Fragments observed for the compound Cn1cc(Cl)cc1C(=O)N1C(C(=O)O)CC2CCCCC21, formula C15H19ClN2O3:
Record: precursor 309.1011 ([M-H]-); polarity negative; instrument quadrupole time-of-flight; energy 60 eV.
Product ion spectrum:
**TALL (over 30%)** 114.0109 [C5H5ClN-]
**MEDIUM (5 to 30%)** 99.9953 [C4H3ClN-], 150.0926 [C9H12NO-]
**SHORT (up to 5%)** 139.9905 [C6H3ClNO-], 148.0761 [C9H10NO-]
